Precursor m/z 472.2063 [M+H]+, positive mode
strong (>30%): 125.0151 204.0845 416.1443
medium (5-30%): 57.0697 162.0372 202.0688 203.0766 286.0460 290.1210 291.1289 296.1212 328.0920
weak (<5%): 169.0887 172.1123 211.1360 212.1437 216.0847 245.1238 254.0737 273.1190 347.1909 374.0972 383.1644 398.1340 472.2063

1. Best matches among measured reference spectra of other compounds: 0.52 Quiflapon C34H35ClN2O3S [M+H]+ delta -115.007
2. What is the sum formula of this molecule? C27H34ClNO2S
3. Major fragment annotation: 416.1443 C23H27ClNO2S+, 291.1289 C16H21NO2S+, 290.1210 C16H20NO2S+, 125.0151 C7H6Cl+, 57.0697 C4H9+
4. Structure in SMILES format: CC(C)c1ccc2c(c1)c(SC(C)(C)C)c(CC(C)(C)C(=O)O)n2Cc1ccc(Cl)cc1
5. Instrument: Orbitrap ID-X
6. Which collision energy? merged NCE 15/20/60
